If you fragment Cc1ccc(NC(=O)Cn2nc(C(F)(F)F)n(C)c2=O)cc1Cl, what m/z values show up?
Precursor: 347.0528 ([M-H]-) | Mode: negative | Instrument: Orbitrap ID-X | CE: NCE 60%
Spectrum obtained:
- minor (0-5%): 55.0296 / 58.0292 [C2H4NO-] / 68.9951 [CF3-] / 97.0199 / 135.0172 / 222.0189
- moderate (5-30%): 41.9980 [CNO-] / 85.0400 / 140.0264 [C5H3FN3O-] / 150.9990
- major (30-100%): 166.0224
